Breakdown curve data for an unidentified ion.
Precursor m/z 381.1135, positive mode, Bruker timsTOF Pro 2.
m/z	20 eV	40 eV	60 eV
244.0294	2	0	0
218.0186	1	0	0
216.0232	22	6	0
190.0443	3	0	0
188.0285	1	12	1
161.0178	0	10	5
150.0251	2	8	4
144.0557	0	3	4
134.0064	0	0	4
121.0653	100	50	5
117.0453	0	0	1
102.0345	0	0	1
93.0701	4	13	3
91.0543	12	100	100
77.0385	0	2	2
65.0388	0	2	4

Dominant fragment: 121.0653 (C8H9O+) at low energy, 91.0543 (C7H7+) at high energy.
Adduct: [M+H]+
Formula: C18H16N6O2S
Name: N-[(2-methoxyphenyl)methyl]-2-{[1,2,3,4]tetrazolo[1,5-c]quinazolin-5-ylsulfanyl}acetamide
Smiles: COc1ccccc1CNC(=O)CSc1nc2ccccc2c2nnnn12
